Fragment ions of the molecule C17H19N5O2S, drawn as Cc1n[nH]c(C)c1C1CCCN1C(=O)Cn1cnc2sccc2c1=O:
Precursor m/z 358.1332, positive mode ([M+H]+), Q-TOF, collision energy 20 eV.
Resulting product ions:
#peak_mz,Int.,Ion
165.012,4,C7H5N2OS+
166.134,8,C9H16N3+
193.007,100,C8H5N2O2S+
195.004,7,
358.132,7,C17H20N5O2S+
Ion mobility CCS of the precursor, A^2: 171.9
